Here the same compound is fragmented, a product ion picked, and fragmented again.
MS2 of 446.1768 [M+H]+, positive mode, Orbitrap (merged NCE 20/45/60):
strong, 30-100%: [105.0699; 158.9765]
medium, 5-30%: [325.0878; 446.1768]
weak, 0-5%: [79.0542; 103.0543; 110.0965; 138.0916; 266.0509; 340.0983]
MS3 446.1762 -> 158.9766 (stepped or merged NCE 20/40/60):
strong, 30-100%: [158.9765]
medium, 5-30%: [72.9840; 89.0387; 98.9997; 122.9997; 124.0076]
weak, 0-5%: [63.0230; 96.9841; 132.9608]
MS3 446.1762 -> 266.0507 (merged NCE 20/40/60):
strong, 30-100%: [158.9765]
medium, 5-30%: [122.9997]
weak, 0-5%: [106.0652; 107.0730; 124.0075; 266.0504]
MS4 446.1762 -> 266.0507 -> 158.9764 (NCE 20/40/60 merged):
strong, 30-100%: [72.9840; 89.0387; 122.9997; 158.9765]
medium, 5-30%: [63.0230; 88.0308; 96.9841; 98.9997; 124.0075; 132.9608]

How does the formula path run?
C24H30Cl2N3O+ -(C17H25N3O)-> C7H5Cl2+
C24H30Cl2N3O+ -(C10H16N2O)-> C14H14Cl2N+ -(C7H9N)-> C7H5Cl2+
- Based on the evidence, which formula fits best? C24H29Cl2N3O
- Top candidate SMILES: Cc1ccc(CNC(=O)N2CCCC3(CCN(Cc4ccc(Cl)c(Cl)c4)C3)C2)cc1
